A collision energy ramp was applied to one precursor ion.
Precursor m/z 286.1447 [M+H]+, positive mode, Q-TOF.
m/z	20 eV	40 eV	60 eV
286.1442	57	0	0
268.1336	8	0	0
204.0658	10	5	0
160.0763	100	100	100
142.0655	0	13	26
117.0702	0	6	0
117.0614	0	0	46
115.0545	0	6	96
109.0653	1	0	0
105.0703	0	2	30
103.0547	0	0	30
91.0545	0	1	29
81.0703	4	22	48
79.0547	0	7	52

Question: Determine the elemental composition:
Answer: C17H19NO3
Question: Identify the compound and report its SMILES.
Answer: C1=CCCC(C(=O)N2CCc3cccc(C(=O)O)c3C2)C1
